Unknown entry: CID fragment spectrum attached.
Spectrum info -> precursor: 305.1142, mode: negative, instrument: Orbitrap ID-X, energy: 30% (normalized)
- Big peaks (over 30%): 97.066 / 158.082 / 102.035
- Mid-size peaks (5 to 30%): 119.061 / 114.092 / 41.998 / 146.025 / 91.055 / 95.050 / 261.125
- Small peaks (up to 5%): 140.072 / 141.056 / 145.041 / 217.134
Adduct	[M-H]-
Formula	C15H18N2O5
Class	Benzoic acids and derivatives
Smiles	O=C(O)CCCCCC(=O)NN=Cc1ccccc1C(=O)O
Name	IDE1
